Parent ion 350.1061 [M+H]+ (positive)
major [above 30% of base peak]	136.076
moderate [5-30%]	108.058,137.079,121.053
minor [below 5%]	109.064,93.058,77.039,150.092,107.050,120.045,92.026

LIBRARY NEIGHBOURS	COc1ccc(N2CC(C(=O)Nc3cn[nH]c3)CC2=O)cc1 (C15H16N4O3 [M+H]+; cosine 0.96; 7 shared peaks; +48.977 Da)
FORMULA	C17H19NO5S
SMILES	CCN(c1cccc(OC)c1)S(=O)(=O)c1ccc(CC(=O)O)cc1
NAME	2-{4-[ethyl(3-methoxyphenyl)sulfamoyl]phenyl}acetic acid
INSTRUMENT	Bruker timsTOF Pro 2
COLLISION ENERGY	60 eV
CCS	173.1
